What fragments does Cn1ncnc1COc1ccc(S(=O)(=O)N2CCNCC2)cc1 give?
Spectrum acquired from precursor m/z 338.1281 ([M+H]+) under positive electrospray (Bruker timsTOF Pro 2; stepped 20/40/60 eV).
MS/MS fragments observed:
  85.077 31 C4H9N2+
  96.056 40 C4H6N3+
  188.082 4 C10H10N3O+
  190.098 9 C10H12N3O+
  204.077 2
  252.044 10 C10H10N3O3S+
  255.080 2 C11H15N2O3S+
  338.128 100 C14H20N5O3S+
CCS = 176.1
